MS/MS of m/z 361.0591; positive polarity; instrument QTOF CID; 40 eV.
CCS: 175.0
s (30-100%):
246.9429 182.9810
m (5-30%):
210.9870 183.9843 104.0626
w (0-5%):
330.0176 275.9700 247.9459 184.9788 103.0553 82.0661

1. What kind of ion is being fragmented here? [M+H]+
2. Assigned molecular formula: C14H21BrN2O2S
3. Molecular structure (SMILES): CNC1CCN(S(=O)(=O)c2cc(C)c(Br)cc2C)CC1
